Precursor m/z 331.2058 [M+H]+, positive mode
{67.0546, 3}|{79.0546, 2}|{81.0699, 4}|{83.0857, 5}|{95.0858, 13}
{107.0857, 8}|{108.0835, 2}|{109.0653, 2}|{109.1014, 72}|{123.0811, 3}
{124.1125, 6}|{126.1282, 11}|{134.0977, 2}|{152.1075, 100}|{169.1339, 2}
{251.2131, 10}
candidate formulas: C11H25F3N6O2 (-1.8 ppm), C16H30N2O3S (+2.5 ppm), C19H26F4 (+4.4 ppm); 24 CHNOPSFCl formulas within 10 ppm
formula: C16H30N2O3S
fragments: 251.2131 C15H27N2O+; 152.1075 C9H14NO+; 126.1282 C8H16N+; 109.1014 C8H13+; 95.0858 C7H11+
smiles: CCC(CC)(CNC(=O)N1CC2CCCCC2C1)S(C)(=O)=O
instrument: Bruker timsTOF Pro 2
collision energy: 40 eV
ccs: 179.3
